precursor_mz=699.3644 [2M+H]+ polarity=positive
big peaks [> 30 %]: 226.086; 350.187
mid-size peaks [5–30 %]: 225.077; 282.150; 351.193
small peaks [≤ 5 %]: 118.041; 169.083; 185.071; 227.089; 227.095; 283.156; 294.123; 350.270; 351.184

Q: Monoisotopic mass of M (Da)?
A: 349.1790
Q: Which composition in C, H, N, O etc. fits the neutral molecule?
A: C21H23N3O2
Q: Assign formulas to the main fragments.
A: 350.187 C21H24N3O2+, 282.150 C18H20NO2+, 226.086 C14H12NO2+, 185.071 C11H9N2O+
Q: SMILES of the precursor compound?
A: c1(O)ccc(C(C)(C)C)cc1NC(=O)c1cccc(Cn2ccnc2)c1
Q: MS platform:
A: Bruker timsTOF Pro 2
Q: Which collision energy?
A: 60 eV
Q: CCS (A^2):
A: 263.5
